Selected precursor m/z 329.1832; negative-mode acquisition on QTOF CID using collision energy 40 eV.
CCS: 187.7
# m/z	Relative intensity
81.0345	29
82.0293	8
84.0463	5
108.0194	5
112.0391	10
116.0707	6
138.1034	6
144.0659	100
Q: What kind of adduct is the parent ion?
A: [M+HCOO]-
Q: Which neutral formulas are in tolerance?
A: C13H24N4O3 (+0.6 ppm), C10H25FN4O4 (-3.5 ppm), C8H25ClN8O (+3.6 ppm), C11H21FN8 (-8.2 ppm); 9 CHNOPSFCl formulas within 10 ppm
Q: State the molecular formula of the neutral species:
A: C13H24N4O3
Q: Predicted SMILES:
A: N(C(=O)Nc1cnn(C(C)(C)C)c1)C(CO)CCOC
